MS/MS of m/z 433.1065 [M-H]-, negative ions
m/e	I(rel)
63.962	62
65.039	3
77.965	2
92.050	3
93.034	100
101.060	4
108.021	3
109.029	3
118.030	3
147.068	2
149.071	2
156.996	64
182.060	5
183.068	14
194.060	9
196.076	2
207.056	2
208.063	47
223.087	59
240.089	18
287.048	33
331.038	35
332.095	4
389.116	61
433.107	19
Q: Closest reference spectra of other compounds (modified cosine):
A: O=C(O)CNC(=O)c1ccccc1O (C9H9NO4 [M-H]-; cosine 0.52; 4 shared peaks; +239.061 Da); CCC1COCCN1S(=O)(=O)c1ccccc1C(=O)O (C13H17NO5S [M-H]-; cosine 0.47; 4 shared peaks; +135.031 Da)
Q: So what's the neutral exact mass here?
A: 434.1148
Q: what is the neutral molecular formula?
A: C20H22N2O7S
Q: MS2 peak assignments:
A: 156.996 C6H5O3S-, 93.034 C6H5O-, 63.962 O2S-
Q: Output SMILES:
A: CC(C)(C)C(=O)Oc1ccc(S(=O)(=O)Nc2ccccc2C(=O)NCC(=O)O)cc1
Q: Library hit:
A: Sivelestat
Q: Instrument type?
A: Orbitrap ID-X, MSn scans merged into one pseudo-MS2
Q: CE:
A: NCE 20/30/40/60 merged
